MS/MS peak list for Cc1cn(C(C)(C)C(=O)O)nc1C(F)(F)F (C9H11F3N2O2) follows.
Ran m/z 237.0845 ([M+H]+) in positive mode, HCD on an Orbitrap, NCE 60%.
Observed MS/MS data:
mz | rel_int | label
:-: | :-: | :-:
41.038 | 10.3 | C3H5+
45.033 | 4.4 | C2H5O+
59.049 | 23.7 | C3H7O+
69.033 | 2.6 | C4H5O+
77.019 | 3.1 | 
81.044 | 7.0 | C4H5N2+
131.041 | 100.0 | C5H5F2N2+
149.052 | 42.3 | 
151.047 | 23.3 | C5H6F3N2+
171.073 | 3.4 | C8H9F2N2+
